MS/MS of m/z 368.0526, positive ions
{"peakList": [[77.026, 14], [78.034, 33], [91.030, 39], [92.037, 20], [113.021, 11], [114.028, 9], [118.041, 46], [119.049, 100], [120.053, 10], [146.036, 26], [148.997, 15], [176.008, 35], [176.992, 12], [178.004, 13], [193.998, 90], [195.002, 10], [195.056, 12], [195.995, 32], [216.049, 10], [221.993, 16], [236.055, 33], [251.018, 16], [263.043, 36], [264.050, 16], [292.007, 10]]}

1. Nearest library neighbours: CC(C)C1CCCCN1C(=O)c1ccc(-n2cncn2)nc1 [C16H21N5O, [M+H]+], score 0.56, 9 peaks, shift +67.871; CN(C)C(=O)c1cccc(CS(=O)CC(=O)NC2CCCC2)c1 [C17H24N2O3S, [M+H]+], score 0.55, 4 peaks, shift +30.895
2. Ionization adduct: [M+H]+
3. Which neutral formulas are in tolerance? C15H9ClF3N5O (+1.5 ppm), C9H20Cl2N3O6P (-3.7 ppm), C14H14F4NO2PS (+9.3 ppm); 143 CHNOPSFCl formulas within 10 ppm
4. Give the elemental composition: C15H9ClF3N5O
5. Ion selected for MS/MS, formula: C15H10ClF3N5O+
6. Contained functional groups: amide; benzene ring; pyridine; trifluoromethyl; aryl chloride
7. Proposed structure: FC(F)(F)c1cc(NC(=O)c2ccnc(-n3cncn3)c2)ccc1Cl
8. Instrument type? Bruker timsTOF Pro 2
9. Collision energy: 60 eV
10. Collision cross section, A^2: 191.0
